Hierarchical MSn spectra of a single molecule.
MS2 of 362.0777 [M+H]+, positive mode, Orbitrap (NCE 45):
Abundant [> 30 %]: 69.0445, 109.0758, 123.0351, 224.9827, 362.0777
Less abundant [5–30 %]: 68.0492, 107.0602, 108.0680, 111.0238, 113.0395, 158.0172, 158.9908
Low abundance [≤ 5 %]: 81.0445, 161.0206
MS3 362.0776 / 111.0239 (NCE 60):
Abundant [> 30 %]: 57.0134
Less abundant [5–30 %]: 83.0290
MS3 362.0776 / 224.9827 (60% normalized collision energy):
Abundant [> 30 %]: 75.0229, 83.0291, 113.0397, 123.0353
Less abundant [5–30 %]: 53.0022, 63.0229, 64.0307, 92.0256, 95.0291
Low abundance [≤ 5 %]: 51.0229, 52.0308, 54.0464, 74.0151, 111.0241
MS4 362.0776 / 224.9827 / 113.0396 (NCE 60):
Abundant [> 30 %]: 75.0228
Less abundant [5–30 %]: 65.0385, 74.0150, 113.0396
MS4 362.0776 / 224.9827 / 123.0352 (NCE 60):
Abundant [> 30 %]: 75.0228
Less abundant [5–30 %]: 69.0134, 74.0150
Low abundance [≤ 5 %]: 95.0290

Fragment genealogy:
C14H15F3N3O3S+, minus C7H11N3 gives C7H4F3O3S+
Q: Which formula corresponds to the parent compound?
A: C14H14F3N3O3S
Q: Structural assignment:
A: S(=O)(=O)(c1ccccc1OC(F)(F)F)N1CC(Cn2ccnc2)C1
Q: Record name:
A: 1-({1-[2-(trifluoromethoxy)benzenesulfonyl]azetidin-3-yl}methyl)-1H-imidazole
